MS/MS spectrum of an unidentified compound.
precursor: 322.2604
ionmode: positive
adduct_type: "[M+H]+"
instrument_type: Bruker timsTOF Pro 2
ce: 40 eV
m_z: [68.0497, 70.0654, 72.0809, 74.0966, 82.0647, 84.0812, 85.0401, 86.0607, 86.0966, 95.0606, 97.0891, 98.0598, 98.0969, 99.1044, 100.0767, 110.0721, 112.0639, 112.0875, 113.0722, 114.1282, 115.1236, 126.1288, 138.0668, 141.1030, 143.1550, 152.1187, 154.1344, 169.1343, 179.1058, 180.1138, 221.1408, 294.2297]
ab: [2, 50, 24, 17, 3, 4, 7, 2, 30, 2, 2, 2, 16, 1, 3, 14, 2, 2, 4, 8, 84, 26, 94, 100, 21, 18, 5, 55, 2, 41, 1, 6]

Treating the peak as [M+H]+ leaves a neutral of 322.2604 - 1.0073 = 321.2531 Da.
Searched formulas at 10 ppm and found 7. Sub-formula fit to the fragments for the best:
C17H31N5O +0.8 ppm, 98%
C14H32FN5O2 -2.7 ppm, 44%
C15H36N3O2P -4.3 ppm, 44%
C16H36ClN3O -4.9 ppm, 29%
C14H35N5OS -9.7 ppm, 44%
Chosen: C17H31N5O. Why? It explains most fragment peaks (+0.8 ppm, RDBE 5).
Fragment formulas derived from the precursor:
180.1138 C9H14N3O+, loss of C8H18N2
169.1343 C9H17N2O+, loss of C8H15N3
141.1030 C7H13N2O+, loss of C10H19N3
138.0668 C6H8N3O+, loss of C11H24N2
115.1236 C6H15N2+, loss of C11H17N3O
86.0966 C5H12N+, loss of C12H20N4O
70.0654 C4H8N+, loss of C13H24N4O; pyrrolinium (proline/pyrrolidine immonium)
Fragment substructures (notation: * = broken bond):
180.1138 *C(=O)Nc1c(C)nn(C(C)C)c1C
169.1343 *C(=O)N1CCC(N(CC)CC)C1
138.0668 *C(=O)Nc1c(C)nn(*)c1C
86.0966 *C(*)N(CC)CC
This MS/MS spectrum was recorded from C(C)(C)n1nc(C)c(NC(=O)N2CCC(N(CC)CC)C2)c1C, which has the formula C17H31N5O.
